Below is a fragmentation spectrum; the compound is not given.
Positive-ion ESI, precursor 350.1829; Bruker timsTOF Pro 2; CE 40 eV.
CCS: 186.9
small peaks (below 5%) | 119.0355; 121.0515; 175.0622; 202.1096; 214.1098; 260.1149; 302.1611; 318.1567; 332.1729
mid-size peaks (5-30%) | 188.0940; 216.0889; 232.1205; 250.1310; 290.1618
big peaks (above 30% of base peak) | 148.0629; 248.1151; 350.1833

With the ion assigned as [M+H]+, the free molecule has mass 350.1829 - 1.0073 = 349.1756.
Q: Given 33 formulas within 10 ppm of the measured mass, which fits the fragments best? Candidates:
C16H23N5O4 +1.8 ppm, 100%
C14H28N3O5P -3.0 ppm, 100%
C15H28ClN3O4 -3.5 ppm, 100%
C14H20FN9O -5.3 ppm, 100%
Equal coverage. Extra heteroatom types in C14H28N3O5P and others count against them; C16H23N5O4 stands (+1.8 ppm, RDBE 8).
Can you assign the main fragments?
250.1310 C11H16N5O2+, loss of C5H8O2
248.1151 C11H14N5O2+, loss of C5H10O2
216.0889 C10H10N5O+, loss of C6H14O3
188.0940 C9H10N5+, loss of C7H14O4
148.0629 C6H6N5+, loss of C10H18O4
Which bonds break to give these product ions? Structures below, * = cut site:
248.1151 *n1cnc2c(N3CC(C)(C(=O)OC)C3)ncnc21
216.0889 *C(=O)C1(C)CN(c2ncnc3c2ncn3*)C1
188.0940 *n1cnc2c(N3CC(*)(C)C3)ncnc21
The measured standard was methyl 1-{9-[3-hydroxy-2-(hydroxymethyl)-2-methylpropyl]-9H-purin-6-yl}-3-methylazetidine-3-carboxylate (C16H23N5O4), SMILES COC(=O)C1(C)CN(c2ncnc3c2ncn3CC(C)(CO)CO)C1.
